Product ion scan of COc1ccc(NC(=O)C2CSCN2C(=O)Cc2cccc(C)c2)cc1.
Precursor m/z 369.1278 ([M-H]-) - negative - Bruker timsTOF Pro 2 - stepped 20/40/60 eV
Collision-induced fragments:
191.0828|100  237.0705|94  176.0596|55  107.0382|44  134.0254|21  203.0832|8  246.0600|3  122.0614|3  120.0456|2
Collision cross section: 193.1
